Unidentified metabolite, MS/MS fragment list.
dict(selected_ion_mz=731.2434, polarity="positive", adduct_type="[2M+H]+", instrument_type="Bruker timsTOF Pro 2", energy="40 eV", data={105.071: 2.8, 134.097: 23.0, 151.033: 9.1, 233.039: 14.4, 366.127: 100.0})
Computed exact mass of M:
365.1198
Peak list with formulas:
151.033 C7H7N2S+, 134.097 C9H12N+
Suggest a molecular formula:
C20H19N3O2S
Rings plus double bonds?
13
Substructures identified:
amide; lactam; benzene ring; thiazole
Inferred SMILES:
O=C(Nc1ccc2scnc2c1)C1CC(=O)N(CCc2ccccc2)C1
